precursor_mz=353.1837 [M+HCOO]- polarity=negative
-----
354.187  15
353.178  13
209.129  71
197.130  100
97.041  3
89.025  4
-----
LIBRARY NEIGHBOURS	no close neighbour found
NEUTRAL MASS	308.1848
FORMULA	C15H24N4O3
SMILES	Cc1noc(CCNC(=O)NC2CC3(COC(C)(C)C3)C2)n1
INSTRUMENT	Bruker timsTOF Pro 2
COLLISION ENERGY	20 eV
CCS	196.2
